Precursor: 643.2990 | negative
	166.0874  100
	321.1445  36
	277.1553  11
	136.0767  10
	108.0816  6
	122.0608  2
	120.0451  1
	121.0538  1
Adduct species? [2M-H]-. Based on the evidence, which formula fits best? C16H22N2O5. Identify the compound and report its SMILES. Cc1cc(C2(C(=O)N3CCCC(C(=O)O)C3)CCOCC2)on1. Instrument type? Bruker timsTOF Pro 2. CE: 60 eV. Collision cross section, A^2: 245.6.
